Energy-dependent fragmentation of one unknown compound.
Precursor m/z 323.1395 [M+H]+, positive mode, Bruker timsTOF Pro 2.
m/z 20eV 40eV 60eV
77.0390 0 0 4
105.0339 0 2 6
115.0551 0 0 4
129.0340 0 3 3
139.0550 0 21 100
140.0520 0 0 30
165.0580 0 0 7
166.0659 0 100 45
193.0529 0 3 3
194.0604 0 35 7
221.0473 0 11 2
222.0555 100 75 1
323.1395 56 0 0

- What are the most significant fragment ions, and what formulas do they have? 222.0555 C14H8NO2+; 221.0473 C14H7NO2+; 194.0604 C13H8NO+; 166.0659 C12H8N+
- Composition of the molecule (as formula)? C19H18N2O3
- Resolved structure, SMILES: CC1COCCN1C(=O)c1ccc2noc(-c3ccccc3)c2c1
